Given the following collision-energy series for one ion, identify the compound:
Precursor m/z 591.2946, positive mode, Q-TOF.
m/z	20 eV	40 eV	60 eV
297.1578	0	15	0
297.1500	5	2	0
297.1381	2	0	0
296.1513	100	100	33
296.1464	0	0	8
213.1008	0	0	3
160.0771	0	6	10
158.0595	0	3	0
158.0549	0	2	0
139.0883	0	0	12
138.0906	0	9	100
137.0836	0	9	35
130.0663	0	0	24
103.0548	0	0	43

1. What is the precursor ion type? [2M+H]+
2. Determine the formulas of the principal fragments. 296.1513 C16H18N5O+; 139.0883 C7H11N2O+; 137.0836 C6H9N4+; 130.0663 C9H8N+
3. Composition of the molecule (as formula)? C16H17N5O
4. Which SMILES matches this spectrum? Cc1nnc2n1CCN(Cc1coc(-c3ccccc3)n1)C2
